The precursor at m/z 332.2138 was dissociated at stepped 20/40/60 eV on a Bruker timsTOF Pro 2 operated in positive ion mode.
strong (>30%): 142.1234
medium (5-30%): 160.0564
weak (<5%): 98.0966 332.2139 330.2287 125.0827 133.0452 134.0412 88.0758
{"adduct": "[M+H]+", "neutral_mass": "331.2060", "formula": "C19H26FN3O", "precursor_ion": "C19H27FN3O+", "smiles": "Fc1ccc(CN(C)CC2CCN(CCO)CC2)c2ncccc12"}
